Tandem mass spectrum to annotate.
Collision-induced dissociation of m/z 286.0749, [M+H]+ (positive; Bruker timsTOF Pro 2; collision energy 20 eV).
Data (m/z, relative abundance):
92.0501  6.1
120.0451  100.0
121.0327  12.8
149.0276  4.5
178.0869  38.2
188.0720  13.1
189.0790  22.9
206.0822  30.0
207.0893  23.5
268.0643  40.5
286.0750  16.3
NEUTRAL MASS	285.0671
PRECURSOR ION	C12H16NO5S+
FRAGMENTS	268.0643 C12H14NO4S+, 207.0893 C11H13NO3+, 206.0822 C11H12NO3+, 178.0869 C10H12NO2+, 120.0451 C7H6NO+
NEUTRAL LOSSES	H2O (water) to 268.0643
FORMULA	C12H15NO5S
RDBE	6
GROUPS	carboxylic acid; amide; benzene ring
SMILES	CC(C)(C(=O)Nc1cccc(C(=O)O)c1)S(C)(=O)=O
NAME	3-(2-methanesulfonyl-2-methylpropanamido)benzoic acid
